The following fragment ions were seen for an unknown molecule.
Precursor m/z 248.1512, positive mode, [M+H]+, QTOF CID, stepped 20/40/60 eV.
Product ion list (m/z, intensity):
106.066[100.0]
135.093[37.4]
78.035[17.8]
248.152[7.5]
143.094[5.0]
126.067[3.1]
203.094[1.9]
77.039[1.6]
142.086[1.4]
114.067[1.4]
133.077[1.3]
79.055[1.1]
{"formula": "C12H17N5O", "smiles": "c1(N(C)C)noc(CNC(C)c2ccccn2)n1"}
